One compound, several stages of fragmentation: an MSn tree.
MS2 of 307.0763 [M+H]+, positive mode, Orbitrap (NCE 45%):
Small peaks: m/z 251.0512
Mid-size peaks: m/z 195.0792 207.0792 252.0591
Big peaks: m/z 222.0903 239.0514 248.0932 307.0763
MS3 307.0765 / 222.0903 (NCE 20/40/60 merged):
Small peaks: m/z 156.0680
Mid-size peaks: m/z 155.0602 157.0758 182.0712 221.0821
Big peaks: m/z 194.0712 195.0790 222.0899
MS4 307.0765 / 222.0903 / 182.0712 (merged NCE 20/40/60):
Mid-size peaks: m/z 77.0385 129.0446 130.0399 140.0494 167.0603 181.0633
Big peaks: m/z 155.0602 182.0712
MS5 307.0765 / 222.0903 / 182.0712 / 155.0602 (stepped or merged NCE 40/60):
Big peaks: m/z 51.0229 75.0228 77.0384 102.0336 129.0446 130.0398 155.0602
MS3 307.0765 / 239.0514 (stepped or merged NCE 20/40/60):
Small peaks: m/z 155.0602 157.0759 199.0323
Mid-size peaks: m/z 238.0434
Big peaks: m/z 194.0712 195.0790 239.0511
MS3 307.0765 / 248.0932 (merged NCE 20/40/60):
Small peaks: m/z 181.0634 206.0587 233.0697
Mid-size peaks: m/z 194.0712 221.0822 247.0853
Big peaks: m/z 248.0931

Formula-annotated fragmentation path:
C15H11N6S+, minus C2H2N3 gives C13H9N3S+
C15H11N6S+, minus CHNS gives C14H10N5+
{"formula": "C15H10N6S", "smiles": "Cc1cc(Sc2ncn[nH]2)n2c(nc3ccccc32)c1C#N"}
